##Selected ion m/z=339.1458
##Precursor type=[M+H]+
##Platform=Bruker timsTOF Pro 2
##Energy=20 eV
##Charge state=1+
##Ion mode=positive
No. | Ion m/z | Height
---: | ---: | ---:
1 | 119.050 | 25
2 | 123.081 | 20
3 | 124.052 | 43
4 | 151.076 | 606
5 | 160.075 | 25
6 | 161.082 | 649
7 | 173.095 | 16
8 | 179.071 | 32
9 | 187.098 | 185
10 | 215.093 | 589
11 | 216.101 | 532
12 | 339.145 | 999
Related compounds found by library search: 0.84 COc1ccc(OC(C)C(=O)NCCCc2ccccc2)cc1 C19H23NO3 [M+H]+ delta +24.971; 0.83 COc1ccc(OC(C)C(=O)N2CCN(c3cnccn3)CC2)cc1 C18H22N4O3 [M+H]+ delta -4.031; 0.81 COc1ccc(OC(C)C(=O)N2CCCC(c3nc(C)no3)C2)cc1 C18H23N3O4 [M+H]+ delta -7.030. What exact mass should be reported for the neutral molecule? 338.1379. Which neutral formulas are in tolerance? C18H18N4O3 (+1.9 ppm), C12H20F2N4O5 (-4.9 ppm), C18H18F4N2 (-6.2 ppm), C11H23FN6OS2 (+7.8 ppm); 54 CHNOPSFCl formulas within 10 ppm. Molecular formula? C18H18N4O3. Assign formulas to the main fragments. 215.093 C11H11N4O+; 187.098 C10H11N4+; 179.071 C10H11O3+; 161.082 C8H9N4+; 151.076 C9H11O2+. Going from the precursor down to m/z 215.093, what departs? C7H8O2. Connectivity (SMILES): C(C)(Oc1ccc(OC)cc1)C(=O)Nc1cccc(-c2nnc[nH]2)c1. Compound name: 2-(4-methoxyphenoxy)-N-[3-(4H-1,2,4-triazol-3-yl)phenyl]propanamide.
